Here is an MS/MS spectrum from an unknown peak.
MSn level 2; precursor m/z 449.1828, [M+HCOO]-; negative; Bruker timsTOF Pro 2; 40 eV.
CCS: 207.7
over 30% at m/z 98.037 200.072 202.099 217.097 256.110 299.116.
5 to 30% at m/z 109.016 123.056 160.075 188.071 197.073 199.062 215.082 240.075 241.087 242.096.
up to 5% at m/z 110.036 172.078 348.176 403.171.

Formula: C23H24N4O3
Smiles: O=C(Cc1noc(C2CC(=O)N(Cc3ccccc3)C2)n1)NCCc1ccccc1
